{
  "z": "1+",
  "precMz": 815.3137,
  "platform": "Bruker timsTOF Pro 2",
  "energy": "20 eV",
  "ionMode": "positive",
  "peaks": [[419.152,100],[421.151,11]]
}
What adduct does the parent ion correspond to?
[2M+Na]+
Predicted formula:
C21H24N4O2S
